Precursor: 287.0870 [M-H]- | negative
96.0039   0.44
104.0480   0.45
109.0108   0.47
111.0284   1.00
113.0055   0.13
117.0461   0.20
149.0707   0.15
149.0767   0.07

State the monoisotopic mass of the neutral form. 288.0932. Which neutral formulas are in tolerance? C8H16N8S2 (+1.2 ppm), C10H11F3N6O (-1.3 ppm), C15H16N2O2S (+3.6 ppm), C13H18FO4P (+5.6 ppm), C8H17FN2O8 (-9.1 ppm); 44 CHNOPSFCl formulas within 10 ppm. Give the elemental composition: C15H16N2O2S. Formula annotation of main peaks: 149.0707 C8H9N2O-; 111.0284 C6H7S-; 109.0108 C6H5S-; 96.0039 C5H4S-. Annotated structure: Cc1cc(C(=O)Nc2ccc(CC(N)=O)cc2)c(C)s1. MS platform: Bruker timsTOF Pro 2. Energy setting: 60 eV. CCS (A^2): 175.0.
